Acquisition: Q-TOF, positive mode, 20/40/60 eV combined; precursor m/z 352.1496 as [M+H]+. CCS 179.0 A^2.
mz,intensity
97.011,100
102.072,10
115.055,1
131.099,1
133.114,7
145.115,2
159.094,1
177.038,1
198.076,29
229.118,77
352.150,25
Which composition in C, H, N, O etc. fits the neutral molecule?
C17H22FN3O2S
Proper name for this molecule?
3-{[(2S,4S)-4-fluoro-1-[(thiophen-2-yl)methyl]pyrrolidin-2-yl]methyl}-1-[(furan-3-yl)methyl]-3-methylurea
Connectivity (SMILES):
c1csc(CN2CC(F)CC2CN(C)C(=O)NCc2ccoc2)c1
